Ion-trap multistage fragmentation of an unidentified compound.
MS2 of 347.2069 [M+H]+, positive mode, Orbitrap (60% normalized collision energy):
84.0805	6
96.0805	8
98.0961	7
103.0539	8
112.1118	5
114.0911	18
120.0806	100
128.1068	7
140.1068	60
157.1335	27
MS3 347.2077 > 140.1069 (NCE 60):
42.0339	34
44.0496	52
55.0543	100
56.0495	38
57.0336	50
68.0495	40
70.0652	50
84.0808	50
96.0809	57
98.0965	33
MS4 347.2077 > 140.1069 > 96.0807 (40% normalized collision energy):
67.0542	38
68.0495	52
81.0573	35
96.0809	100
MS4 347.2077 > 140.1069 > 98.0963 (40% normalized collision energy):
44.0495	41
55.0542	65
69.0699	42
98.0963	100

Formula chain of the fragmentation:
C18H27N4O3+ -(C10H13N3O2)-> C8H14NO+ -(C2H4O)-> C6H10N+
C18H27N4O3+ -(C10H13N3O2)-> C8H14NO+ -(C2H2O)-> C6H12N+
FORMULA: C18H26N4O3
SMILES: NC(=O)NC(Cc1ccccc1)C(=O)NCC1CN2CCCC2CO1
